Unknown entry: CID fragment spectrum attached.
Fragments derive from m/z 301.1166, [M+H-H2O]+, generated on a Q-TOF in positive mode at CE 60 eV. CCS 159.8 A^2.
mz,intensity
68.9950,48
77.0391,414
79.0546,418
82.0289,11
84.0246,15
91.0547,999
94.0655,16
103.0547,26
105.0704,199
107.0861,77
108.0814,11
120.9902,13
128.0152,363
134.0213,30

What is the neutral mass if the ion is [M+H-H2O]+? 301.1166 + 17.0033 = 318.1199 Da.
Of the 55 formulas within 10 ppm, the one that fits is C14H17F3N2O3 (+2.4 ppm, RDBE 6).
Candidate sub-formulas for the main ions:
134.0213 C5H3F3N+, loss of C9H13NO2
91.0547 C7H7+, loss of C7H9F3N2O2
79.0546 C6H7+, loss of C8H9F3N2O2
77.0391 C6H5+, loss of C8H11F3N2O2
68.9950 CF3+, loss of C13H16N2O2
Result: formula C14H17F3N2O3, SMILES o1nc(C)c(C(=O)NCC2(C3(O)CCC3)CC2)c1C(F)(F)F
